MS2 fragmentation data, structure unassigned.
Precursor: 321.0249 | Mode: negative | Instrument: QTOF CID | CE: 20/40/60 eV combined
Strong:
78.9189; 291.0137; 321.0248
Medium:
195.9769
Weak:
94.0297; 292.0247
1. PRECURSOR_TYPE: [M-H]-
2. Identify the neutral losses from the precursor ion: CH2O (formaldehyde) to 291.0137
3. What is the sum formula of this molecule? C14H15BrN2O2
4. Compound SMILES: O=C(NC1C2COCC21)c1cc(Br)cnc1C1CC1
